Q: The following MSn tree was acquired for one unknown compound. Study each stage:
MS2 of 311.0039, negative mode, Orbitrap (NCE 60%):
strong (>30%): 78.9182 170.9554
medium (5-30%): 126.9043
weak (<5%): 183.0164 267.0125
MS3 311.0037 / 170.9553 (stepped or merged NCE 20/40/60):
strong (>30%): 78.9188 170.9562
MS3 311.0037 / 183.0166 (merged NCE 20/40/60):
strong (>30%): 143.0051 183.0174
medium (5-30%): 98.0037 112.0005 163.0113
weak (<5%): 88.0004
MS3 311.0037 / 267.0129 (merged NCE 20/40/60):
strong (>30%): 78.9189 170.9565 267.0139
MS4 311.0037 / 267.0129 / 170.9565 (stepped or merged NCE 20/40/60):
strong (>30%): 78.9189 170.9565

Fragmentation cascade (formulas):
C12H12BrN2O3-, minus C7H8O3 gives C5H4BrN2-
C12H12BrN2O3-, minus CO2 gives C11H12BrN2O-, minus C6H8O gives C5H4BrN2-
adduct	[M-H]-
formula	C12H13BrN2O3
smiles	O=C(O)C1CCC(C(=O)Nc2ccc(Br)cn2)C1
